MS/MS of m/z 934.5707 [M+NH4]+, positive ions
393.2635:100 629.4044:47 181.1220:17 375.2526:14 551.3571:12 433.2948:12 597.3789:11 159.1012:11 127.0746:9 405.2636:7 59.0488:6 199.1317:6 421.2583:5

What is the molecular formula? C47H80O17
IHD? 8
Assigned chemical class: Organic oxygen compounds / Organooxygen compounds
NP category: Polyketides / Polyethers
Which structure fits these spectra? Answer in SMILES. COC1CC(OC2CC(C3OC(C)(O)C(C)CC3C)OC2C2(C)CCC(C3(C)CCC4(CC(O)C(C)C(C(C)C5OC(O)(CC(=O)O)C(C)C(OC)C5OC)O4)O3)O2)OC(C)C1OC
Q: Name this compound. Maduramicin
Instrument: Orbitrap ID-X
Collision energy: NCE 20
